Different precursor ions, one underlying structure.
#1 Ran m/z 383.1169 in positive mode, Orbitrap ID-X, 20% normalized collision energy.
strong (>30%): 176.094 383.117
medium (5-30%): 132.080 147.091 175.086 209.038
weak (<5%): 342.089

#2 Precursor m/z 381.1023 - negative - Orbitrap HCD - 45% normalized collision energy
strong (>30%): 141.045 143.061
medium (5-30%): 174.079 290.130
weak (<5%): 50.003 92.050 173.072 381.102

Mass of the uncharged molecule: 382.1096 from 383.1169 as [M+H]+; 382.1096 from 381.1023 as [M-H]-.
{"formula": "C19H18N4O3S", "fragments": "from the [M+H]+ precursor, 209.038 C9H9N2O2S+; 176.094 C10H12N2O+; 175.086 C10H11N2O+; 147.091 C9H11N2+; 132.080 C9H10N+", "smiles": "O=C1CCCc2cc(NS(=O)(=O)c3cnn(-c4ccccc4)c3)ccc2N1"}
